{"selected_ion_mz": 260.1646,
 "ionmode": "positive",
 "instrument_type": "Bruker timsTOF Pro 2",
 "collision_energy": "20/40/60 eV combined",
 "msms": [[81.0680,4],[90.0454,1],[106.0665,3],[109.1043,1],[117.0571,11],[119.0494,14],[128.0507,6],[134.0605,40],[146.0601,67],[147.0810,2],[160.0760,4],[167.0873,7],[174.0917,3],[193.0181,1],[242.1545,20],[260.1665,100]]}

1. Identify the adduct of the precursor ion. [M+H-CH3OH]+
2. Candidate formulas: C17H25NO3 (+0.3 ppm), C10H22FN7O2 (+5.6 ppm), C15H22FN5 (-8.2 ppm), C15H24F3NO (+8.7 ppm); 10 CHNOPSFCl formulas within 10 ppm
3. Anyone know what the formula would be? C17H25NO3
4. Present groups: amide; alcohol; methoxy; benzene ring
5. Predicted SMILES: COCc1ccccc1C(=O)NCC1(C)CCCCC1O
